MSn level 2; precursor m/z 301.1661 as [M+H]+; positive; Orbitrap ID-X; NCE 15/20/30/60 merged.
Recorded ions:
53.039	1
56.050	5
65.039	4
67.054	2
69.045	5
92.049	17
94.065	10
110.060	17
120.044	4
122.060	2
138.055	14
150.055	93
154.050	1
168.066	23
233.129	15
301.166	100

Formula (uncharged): C16H20N4O2
Which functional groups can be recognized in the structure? amide; methoxy; pyridine; piperidine; imidazole
What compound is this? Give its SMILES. COc1nc(C)ccc1C(=O)N1CCC(n2ccnc2)CC1
